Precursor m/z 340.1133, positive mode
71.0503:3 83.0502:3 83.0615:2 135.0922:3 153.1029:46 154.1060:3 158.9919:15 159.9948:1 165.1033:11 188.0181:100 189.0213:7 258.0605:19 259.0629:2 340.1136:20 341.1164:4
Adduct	[M+H]+
Candidate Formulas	C15H16ClF2N5 (-0.6 ppm), C15H18FN3O3S (+2.2 ppm), C15H13N7O3 (-5.8 ppm); 75 CHNOPSFCl formulas within 10 ppm
Formula	C15H18FN3O3S
Precursor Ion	C15H19FN3O3S+
Fragments	258.0605 C11H13FNO3S+; 188.0181 C7H7FNO2S+; 158.9919 C6H4FO2S+
Groups	sulfonamide, benzene ring, pyrazole, aryl fluoride
Smiles	O=S(=O)(NCC1CCOC1c1cnn(C)c1)c1ccccc1F
Instrument	Bruker timsTOF Pro 2
Collision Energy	20 eV
Ccs	174.5
